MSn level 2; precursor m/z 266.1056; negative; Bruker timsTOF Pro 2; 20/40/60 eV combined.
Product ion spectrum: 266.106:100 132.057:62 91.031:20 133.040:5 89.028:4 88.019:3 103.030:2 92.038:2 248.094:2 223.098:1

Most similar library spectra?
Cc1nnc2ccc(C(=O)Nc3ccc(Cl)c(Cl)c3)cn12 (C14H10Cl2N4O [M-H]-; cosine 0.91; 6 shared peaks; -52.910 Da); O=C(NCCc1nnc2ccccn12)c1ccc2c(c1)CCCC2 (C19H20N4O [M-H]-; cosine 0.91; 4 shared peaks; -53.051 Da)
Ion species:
[M-H]-
Formula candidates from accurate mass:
C11H22FNOS2 (+0.7 ppm), C6H15ClFN9 (+2.2 ppm), C14H13N5O (+3.2 ppm), C9H13F4N5 (+8.1 ppm); 17 CHNOPSFCl formulas within 10 ppm
What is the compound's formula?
C14H13N5O
Note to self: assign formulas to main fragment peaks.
133.040 C7H5N2O-, 132.057 C7H6N3-, 91.031 C5H3N2-
What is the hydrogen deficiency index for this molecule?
11
Molecular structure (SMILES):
Cc1cncc(NC(=O)c2ccc3nnc(C)n3c2)c1
